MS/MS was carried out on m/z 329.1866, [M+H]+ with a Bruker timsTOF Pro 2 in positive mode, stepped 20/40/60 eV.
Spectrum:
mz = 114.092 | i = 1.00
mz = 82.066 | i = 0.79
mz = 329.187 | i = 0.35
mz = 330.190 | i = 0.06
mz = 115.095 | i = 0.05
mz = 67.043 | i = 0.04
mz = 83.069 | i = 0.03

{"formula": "C19H24N2O3", "smiles": "c1ccc2ccccc2c1OCCNC(=O)C1CC(OC)CN1C"}
